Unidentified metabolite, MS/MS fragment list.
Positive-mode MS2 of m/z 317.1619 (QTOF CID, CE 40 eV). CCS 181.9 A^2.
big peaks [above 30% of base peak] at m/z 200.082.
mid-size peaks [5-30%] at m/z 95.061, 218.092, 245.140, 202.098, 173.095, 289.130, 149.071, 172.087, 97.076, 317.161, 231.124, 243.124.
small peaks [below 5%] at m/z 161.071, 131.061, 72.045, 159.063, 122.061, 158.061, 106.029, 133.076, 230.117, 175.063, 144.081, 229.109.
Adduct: [M+H]+
Formula: C16H20N4O3
Smiles: CCOC(=O)CN(C)C(=O)c1ccc(-n2nc(C)cc2C)nc1
